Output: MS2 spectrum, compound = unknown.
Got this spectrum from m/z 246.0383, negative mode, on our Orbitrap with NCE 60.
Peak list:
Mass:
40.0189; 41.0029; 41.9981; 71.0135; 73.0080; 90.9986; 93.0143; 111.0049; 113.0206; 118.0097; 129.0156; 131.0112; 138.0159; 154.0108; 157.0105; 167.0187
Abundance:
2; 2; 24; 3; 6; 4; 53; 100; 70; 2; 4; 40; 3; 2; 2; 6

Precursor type [M-H]-; M(neutral) = 246.0383 + 1.0073 = 247.0456 Da.
Formula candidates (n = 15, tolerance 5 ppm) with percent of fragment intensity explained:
C10H8F3NO3 -0.2 ppm, 100%
C6H7F2N7S +1.6 ppm, 73%
C5H14FN3O3S2 -2.0 ppm, 83%
C5H9ClF3N5O +3.3 ppm, 85%
C13H7F2NO2 +4.4 ppm, 88%
Flag: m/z 131.0112 has no C13H7F2NO2-derived formula; C10H8F3NO3 gives C6H2F3-.
Looks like C10H8F3NO3 is the answer: fragments fit, -0.2 ppm, RDBE 6.
Subformula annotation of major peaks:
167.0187 C8H3F2NO-, loss of C2H4FO2
131.0112 C6H2F3-, loss of C4H5NO3
113.0206 C6H3F2-, loss of C4H4FNO3
111.0049 C6HF2-, loss of C4H6FNO3
93.0143 C6H2F-, loss of C4H5F2NO3
90.9986 C6F-, loss of C4H7F2NO3
41.9981 CNO-, loss of C9H7F3O2; cyanate
Substructures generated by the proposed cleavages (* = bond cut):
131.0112 *c1ccc(F)c(F)c1F
This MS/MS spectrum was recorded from CC(NC(=O)c1ccc(F)c(F)c1F)C(=O)O, which has the formula C10H8F3NO3.
